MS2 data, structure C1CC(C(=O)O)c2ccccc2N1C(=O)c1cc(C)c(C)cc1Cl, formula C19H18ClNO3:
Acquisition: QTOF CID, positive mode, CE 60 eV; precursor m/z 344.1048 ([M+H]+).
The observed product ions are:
{"productMz": [77.0392,102.0470,103.0548,139.0313,167.0270], "RelativeIntensity": [0.47,0.08,1.00,0.92,0.76], "ann": ["C6H5+","C8H6+","C8H7+","C8H8Cl+","C9H8ClO+"]}
CCS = 253.8
